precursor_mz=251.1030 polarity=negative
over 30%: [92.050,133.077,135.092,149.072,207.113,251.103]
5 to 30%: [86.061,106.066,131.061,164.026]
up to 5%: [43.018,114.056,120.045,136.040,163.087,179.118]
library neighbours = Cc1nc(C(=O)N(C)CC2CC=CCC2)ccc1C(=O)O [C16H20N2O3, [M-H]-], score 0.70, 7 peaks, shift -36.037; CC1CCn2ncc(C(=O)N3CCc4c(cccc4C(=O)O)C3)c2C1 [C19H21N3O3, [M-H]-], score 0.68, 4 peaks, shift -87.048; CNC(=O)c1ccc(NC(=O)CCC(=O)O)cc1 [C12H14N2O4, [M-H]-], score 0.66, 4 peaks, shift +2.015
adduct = [M-H]-
formula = C12H16N2O4
groups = carboxylic acid; amide; alcohol; pyridine
smiles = Cc1nc(C(=O)N(C)CC(C)O)ccc1C(=O)O
instrument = Orbitrap ID-X, MSn scans merged into one pseudo-MS2
collision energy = merged NCE 20/30/40/60
